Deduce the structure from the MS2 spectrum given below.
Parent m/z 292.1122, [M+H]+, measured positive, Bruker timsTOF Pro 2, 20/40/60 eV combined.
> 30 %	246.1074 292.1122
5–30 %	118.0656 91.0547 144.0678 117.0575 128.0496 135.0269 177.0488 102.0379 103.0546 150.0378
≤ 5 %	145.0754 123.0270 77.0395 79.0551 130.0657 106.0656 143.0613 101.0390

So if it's [M+H]+, the molecule itself is 292.1122 - 1.0073 = 291.1049 Da.
Within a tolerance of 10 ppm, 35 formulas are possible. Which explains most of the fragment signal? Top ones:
C11H18FN3O3S -1.3 ppm, 87%
C14H17N3O2S +2.7 ppm, 100%
C12H22NO3PS -3.0 ppm, 83%
C11H15F2N3O4 +6.4 ppm, 83%
C9H15F2N7S -9.8 ppm, 95%
Consensus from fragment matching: C14H17N3O2S (+2.7 ppm error, RDBE 8).
My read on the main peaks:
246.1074 C13H16N3S+, loss of formic acid (or H2O + CO) (CH2O2)
128.0496 C9H6N+, loss of C5H12N2O2S
118.0656 C8H8N+, loss of C6H10N2O2S
117.0575 C8H7N+, loss of C6H11N2O2S
103.0546 C8H7+, loss of C6H11N3O2S
91.0547 C7H7+, loss of C7H11N3O2S; benzyl/tropylium
79.0551 C6H7+, loss of C8H11N3O2S
77.0395 C6H5+, loss of C8H13N3O2S; phenyl
Solution: (2R)-3-phenyl-2-{[3-(propan-2-yl)-1,2,4-thiadiazol-5-yl]amino}propanoic acid (C14H17N3O2S), SMILES CC(C)c1nsc(NC(Cc2ccccc2)C(=O)O)n1.
